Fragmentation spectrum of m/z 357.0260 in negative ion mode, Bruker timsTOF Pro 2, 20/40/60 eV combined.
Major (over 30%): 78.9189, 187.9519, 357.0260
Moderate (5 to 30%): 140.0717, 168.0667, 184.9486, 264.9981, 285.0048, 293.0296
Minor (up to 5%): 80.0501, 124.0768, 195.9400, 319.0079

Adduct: [M-H]-
Formula: C14H16BrFN2O3
Smiles: CC1(C(=O)O)CCCN1CC(=O)Nc1ccc(Br)cc1F
Name: 1-{[(4-bromo-2-fluorophenyl)carbamoyl]methyl}-2-methylpyrrolidine-2-carboxylic acid
